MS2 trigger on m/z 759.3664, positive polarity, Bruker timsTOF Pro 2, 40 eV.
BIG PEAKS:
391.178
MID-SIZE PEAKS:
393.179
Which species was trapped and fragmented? [2M+Na]+
Exact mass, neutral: 368.1882
MolecularFormula: C17H28N4O3S
